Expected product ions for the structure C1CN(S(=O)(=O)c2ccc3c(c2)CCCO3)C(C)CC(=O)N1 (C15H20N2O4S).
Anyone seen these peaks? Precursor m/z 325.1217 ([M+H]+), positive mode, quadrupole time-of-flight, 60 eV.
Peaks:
70.066 (44), 77.040 (806), 79.055 (639), 90.048 (31), 91.055 (66), 103.055 (508), 105.034 (398), 105.070 (999), 107.050 (41), 111.093 (56), 115.055 (79), 118.042 (40), 121.066 (40), 133.065 (319), 149.061 (279), 161.072 (59)
